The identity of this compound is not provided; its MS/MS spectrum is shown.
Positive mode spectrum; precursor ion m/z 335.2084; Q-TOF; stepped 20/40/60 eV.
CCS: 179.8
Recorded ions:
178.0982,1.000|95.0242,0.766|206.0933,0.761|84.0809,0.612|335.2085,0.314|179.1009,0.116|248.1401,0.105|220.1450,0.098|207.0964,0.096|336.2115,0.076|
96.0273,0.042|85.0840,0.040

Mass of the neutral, [M+H]+ basis: 335.2084 - 1.0073 = 334.2011 Da
Note: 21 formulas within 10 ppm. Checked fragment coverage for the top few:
C14H27FN4O4 -1.5 ppm, 74%
C17H26N4O3 +1.9 ppm, 90%
C13H22N10O +9.9 ppm, 93%
No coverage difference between C17H26N4O3 and C13H22N10O was observed; formula = C17H26N4O3 (+1.9 ppm, RDBE 7).
MS2 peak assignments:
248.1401 C13H18N3O2+, loss of morpholine (C4H9NO)
220.1450 C12H18N3O+, loss of C5H9NO2
206.0933 C10H12N3O2+, loss of C7H15NO
178.0982 C9H12N3O+, loss of C8H15NO2
95.0242 C4H3N2O+, loss of C13H24N2O2
84.0809 C5H10N+, loss of C12H17N3O3; tetrahydropyridinium (piperidine type)
These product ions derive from CC(C)n1nccc1C(=O)N1CCCCC1C(=O)N1CCOCC1, molecular formula C17H26N4O3.
Remember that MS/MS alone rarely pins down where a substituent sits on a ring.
